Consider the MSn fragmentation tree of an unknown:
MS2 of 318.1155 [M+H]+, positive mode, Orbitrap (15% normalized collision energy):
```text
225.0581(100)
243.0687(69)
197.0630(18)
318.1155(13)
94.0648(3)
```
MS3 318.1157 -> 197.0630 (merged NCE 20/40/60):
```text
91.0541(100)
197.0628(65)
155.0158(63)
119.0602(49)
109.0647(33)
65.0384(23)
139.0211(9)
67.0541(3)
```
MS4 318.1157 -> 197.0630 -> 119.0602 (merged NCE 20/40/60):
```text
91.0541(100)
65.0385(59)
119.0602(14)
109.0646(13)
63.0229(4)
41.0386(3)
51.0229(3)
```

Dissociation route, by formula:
C17H20NO3S+ -(C7H7NO)-> C10H13O2S+
Formula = C17H19NO3S
Smiles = O=S(=O)(CCCC(=O)Nc1ccccc1)c1ccc(C)cc1
Name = N-phenyl-4-tosylbutanamide
